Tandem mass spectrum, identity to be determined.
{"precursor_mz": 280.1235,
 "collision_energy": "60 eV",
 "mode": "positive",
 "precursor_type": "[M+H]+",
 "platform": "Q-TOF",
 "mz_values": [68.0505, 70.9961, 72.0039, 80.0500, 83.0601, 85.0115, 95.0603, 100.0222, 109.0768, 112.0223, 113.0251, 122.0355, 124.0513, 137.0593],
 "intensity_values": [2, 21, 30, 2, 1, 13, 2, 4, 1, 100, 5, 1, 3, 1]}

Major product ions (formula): 124.0513 C5H6N3O+; 112.0223 C5H6NS+; 100.0222 C4H6NS+. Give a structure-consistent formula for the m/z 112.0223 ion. C5H6NS+. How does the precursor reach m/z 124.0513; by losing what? C7H12N2S. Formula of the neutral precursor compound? C12H17N5OS. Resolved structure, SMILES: CCc1nn(C)cc1NC(=O)NCc1nc(C)cs1. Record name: 3-(3-ethyl-1-methyl-1H-pyrazol-4-yl)-1-[(4-methyl-1,3-thiazol-2-yl)methyl]urea.
